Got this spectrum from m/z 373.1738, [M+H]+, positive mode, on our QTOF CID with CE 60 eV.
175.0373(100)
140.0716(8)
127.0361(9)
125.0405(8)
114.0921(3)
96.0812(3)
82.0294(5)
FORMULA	C18H23F3N2O3
PRECURSOR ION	C18H24F3N2O3+
FRAGMENTS	175.0373 C8H6F3O+, 114.0921 C6H12NO+
GROUPS	urea, benzene ring, morpholine, trifluoromethyl
SMILES	CC(C)Oc1ccc(CNC(=O)N2CC3CCC(C2)O3)c(C(F)(F)F)c1
